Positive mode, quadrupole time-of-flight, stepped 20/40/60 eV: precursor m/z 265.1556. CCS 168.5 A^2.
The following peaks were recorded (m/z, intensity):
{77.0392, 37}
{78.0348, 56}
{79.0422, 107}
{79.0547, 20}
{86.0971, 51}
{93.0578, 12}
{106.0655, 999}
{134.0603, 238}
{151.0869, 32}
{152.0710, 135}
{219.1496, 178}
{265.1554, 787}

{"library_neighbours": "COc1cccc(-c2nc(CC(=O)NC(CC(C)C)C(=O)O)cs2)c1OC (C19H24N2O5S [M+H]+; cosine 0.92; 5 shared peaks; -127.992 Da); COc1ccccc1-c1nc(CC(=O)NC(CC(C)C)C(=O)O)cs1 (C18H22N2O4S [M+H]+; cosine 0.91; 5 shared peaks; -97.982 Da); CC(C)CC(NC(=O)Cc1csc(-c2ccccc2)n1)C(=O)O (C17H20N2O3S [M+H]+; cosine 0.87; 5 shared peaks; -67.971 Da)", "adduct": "[M+H]+", "formula": "C14H20N2O3", "fragments": "219.1496 C13H19N2O+; 152.0710 C8H10NO2+; 134.0603 C8H8NO+; 106.0655 C7H8N+; 79.0422 C5H5N+", "smiles": "C(C)(CC)C(NC(=O)C(C)c1cccnc1)C(=O)O"}
